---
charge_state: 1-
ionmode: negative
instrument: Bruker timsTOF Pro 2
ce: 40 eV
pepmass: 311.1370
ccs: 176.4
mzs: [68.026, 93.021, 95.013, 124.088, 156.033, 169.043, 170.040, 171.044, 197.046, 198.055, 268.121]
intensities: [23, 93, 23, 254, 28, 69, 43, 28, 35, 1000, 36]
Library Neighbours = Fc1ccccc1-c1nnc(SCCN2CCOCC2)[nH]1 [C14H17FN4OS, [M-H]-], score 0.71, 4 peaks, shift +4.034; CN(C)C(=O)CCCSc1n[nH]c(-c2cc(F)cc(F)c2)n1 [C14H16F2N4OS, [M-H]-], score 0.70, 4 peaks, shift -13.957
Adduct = [M-H]-
Formula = C14H16N8O
Fragments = 124.088 C6H10N3-, 93.021 C3HN4-
Smiles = CC(C)(C)n1cnc(C(=O)Nc2ccccc2-c2nn[nH]n2)n1
